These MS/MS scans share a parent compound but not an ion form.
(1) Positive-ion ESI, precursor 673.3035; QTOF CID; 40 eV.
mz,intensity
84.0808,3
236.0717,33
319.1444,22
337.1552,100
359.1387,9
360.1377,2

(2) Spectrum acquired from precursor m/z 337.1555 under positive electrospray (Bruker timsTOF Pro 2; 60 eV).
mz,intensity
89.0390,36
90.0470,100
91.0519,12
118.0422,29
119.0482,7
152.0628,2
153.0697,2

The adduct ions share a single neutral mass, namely 336.1481 from 673.3035 as [2M+H]+, 336.1482 from 337.1555 as [M+H]+.
Formula	C20H20N2O3
Fragments	from the [2M+H]+ precursor, 337.1552 C20H21N2O3+, 319.1444 C20H19N2O2+, 236.0717 C15H10NO2+
Smiles	N#Cc1cccc(OCc2cccc(C(=O)N3CCCC(O)C3)c2)c1
